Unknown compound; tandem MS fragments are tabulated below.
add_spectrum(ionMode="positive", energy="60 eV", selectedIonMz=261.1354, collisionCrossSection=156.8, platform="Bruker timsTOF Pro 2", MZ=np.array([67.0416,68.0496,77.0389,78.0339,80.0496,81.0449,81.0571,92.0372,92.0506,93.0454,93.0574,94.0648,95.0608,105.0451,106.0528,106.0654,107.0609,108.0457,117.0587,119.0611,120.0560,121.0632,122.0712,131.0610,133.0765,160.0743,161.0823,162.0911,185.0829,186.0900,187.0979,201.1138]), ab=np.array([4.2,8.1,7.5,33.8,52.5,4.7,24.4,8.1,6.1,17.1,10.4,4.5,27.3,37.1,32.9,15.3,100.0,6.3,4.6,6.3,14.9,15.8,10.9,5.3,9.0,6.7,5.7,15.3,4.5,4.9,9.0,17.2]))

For [M+H]+ the neutral molecule weighs 261.1354 - 1.0073 = 260.1281.
The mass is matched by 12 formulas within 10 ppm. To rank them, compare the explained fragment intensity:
C13H16N4O2 +3.1 ppm, 100%
C10H17FN4O3 -1.3 ppm, 79%
C8H17ClN8 +6.4 ppm, 74%
Final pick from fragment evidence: C13H16N4O2, at +3.1 ppm, RDBE 8.
Explained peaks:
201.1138 C11H13N4+, loss of C2H4O2
107.0609 C6H7N2+, loss of C7H10N2O2
106.0528 C6H6N2+, loss of C7H11N2O2
105.0451 C6H5N2+, loss of C7H12N2O2
81.0571 C5H7N+, loss of C8H10N3O2
80.0496 C5H6N+, loss of C8H11N3O2
78.0339 C5H4N+, loss of C8H13N3O2
Confirmed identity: methyl 3-(1-methyl-1H-pyrrol-2-yl)-5H,6H,7H,8H-[1,2,4]triazolo[4,3-a]pyridine-6-carboxylate, C13H16N4O2, C1CC(C(=O)OC)Cn2c1nnc2-c1cccn1C
